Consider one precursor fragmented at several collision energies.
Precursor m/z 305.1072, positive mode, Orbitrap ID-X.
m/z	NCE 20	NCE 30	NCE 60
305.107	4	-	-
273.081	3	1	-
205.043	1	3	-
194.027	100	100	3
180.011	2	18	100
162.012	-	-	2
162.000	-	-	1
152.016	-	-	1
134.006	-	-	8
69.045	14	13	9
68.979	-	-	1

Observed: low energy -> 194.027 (C9H8NO2S+) base peak; high energy -> 180.011 (C8H6NO2S+) base peak.
{"adduct": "[M+H]+", "fragments": "194.027 C9H8NO2S+; 180.011 C8H6NO2S+; 69.045 C3H5N2+", "formula": "C14H16N4O2S", "smiles": "COC(=O)c1cc2cc(CNCCn3ccnc3)sc2[nH]1"}
